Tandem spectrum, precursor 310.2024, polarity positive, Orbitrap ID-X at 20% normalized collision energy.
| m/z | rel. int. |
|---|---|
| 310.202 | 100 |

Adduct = [M+H]+
Neutral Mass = 309.1953
Formula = C18H23N5
